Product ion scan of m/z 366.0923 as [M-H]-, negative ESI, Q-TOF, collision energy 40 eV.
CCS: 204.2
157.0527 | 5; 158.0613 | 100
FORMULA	C19H17N3O3S
SMILES	Cc1oc(-c2cccs2)nc1C(=O)NC(C)c1ccc2c(c1)CC(=O)N2
